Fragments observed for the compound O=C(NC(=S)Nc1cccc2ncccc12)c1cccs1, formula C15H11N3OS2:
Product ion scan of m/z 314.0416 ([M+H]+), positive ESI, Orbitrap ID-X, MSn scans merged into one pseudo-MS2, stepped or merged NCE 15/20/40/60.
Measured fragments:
314.0419   3% = C15H12N3OS2+, 187.0325   100% = C10H7N2S+, 155.0603   5%, 129.0572   67% = C9H7N+, 128.0494   4% = C9H6N+, 105.0573   2%, 102.0463   9%, 78.0463   3%,
76.0306   3%
